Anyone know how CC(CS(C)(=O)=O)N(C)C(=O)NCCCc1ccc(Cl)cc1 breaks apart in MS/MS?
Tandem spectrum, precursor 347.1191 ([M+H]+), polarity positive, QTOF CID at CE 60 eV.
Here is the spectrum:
(72.081 42%) "C4H10N+",
(95.016 100%) "C2H7O2S+",
(115.054 4%) "C9H7+",
(116.062 9%) "C9H8+",
(125.016 18%) "C7H6Cl+",
(152.074 8%) "C5H14NO2S+"
